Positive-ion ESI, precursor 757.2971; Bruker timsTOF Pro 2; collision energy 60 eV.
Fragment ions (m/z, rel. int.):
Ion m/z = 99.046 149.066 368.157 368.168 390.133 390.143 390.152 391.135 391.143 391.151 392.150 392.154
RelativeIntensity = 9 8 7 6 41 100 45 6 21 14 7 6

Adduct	[2M+Na]+
Formula	C20H21N3O4
Fragments	390.143 C20H21N3NaO4+
Groups	amide, methoxy, benzene ring, morpholine
Smiles	c1(C(=O)Nc2ccc3oc(N4CCOCC4)nc3c2)ccc(C)c(OC)c1
